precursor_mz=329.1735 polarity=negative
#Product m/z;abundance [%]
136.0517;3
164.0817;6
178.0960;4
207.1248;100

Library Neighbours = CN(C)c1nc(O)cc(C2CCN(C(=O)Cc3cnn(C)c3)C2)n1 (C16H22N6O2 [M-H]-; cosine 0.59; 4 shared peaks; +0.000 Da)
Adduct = [M-H]-
Candidate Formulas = C16H22N6O2 (+1.1 ppm), C14H27N4O3P (-3.9 ppm), C11H28FN4O4P (-7.4 ppm); 36 CHNOPSFCl formulas within 10 ppm
Formula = C16H22N6O2
Smiles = CN(C)c1nc(O)cc(C2CCN(C(=O)Cc3ccnn3C)C2)n1
Instrument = Bruker timsTOF Pro 2
Collision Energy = 40 eV
Ccs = 195.2
